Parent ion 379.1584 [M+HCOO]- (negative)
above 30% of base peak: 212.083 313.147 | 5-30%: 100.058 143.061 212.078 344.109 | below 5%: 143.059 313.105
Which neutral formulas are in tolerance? C19H26O3S (-0.2 ppm), C17H28F2S2 (+0.4 ppm), C17H20F2N4O (-1.0 ppm), C12H20F6N4 (+2.9 ppm), C16H24F2O5 (+3.0 ppm); 41 CHNOPSFCl formulas within 10 ppm. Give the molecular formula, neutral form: C17H20F2N4O. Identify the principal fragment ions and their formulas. 313.147 C17H18FN4O-; 212.083 C12H10N3O-; 143.061 C9H7N2-; 100.058 C5H7FN-. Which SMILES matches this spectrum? c1cnn(-c2cccc(C(C)NC(=O)N3CCCC3C(F)F)c2)c1. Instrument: Bruker timsTOF Pro 2. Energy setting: stepped 20/40 eV. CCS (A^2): 189.0.
